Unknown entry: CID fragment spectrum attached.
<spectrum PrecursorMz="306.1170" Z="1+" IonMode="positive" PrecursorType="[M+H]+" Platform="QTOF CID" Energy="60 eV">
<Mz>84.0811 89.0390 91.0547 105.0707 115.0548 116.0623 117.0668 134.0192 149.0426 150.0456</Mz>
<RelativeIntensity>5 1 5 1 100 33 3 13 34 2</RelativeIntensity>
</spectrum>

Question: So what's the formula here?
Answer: C16H19NO3S
Question: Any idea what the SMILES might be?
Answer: c1cccc2c1C(C(=O)N1CCC(C)(C(=O)O)C1)SCC2
